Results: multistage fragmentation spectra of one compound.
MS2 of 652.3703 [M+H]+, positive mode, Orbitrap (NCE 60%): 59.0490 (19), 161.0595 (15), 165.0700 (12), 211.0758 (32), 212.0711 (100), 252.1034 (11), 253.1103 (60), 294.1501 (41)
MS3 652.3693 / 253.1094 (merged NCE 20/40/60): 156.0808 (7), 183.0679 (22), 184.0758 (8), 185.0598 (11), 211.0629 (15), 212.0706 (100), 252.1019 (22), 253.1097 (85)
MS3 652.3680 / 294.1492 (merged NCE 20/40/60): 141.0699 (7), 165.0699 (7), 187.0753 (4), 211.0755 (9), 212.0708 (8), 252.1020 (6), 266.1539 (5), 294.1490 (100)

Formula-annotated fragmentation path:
C34H54NO11+, minus C18H39O9 gives C16H15NO2+
C34H54NO11+, minus C15H34O9 gives C19H20NO2+
{"formula": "C34H53NO11", "class": "Benzenoids > Phenanthrenes and derivatives", "smiles": "C(COCCOCCOC)OCCOCCOCCOCCOC1CCC2(O)C3Cc4ccc(O)c5c4C2(CCN3CC=C)C1O5", "name": "Naloxegol"}
